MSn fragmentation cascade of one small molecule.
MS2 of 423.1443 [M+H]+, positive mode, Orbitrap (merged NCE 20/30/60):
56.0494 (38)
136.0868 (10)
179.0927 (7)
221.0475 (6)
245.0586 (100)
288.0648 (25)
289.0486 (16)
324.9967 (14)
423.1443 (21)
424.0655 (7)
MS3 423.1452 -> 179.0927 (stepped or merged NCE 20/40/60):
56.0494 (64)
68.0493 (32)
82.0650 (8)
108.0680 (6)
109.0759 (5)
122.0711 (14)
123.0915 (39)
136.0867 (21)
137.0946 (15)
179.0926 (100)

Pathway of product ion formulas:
C20H20ClN8O+ -(C12H9ClN4)-> C8H11N4O+
1. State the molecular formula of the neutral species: C20H19ClN8O
2. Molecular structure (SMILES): Cc1nn(C)c(C)c1C=NNC(=O)c1nc2nc(-c3ccc(Cl)cc3)cc(C)n2n1
